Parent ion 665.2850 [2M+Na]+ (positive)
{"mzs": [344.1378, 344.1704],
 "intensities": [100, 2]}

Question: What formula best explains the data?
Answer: C19H19N3O2
Question: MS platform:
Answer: Bruker timsTOF Pro 2
Question: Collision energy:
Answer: 40 eV
Question: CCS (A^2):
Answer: 251.3
